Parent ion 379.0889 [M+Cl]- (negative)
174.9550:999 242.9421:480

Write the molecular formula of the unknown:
C18H20N2O3S
Instrument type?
Orbitrap ID-X
Energy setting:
NCE 20%
